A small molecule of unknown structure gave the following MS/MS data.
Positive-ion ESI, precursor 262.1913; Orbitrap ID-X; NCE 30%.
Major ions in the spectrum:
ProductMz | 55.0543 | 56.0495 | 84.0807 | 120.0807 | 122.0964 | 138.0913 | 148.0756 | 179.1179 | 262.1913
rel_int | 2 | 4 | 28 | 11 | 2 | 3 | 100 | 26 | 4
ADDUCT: [M+H]+
FORMULA: C15H23N3O
SMILES: CN(C)c1cccc(C(=O)N(C)C2CCNCC2)c1
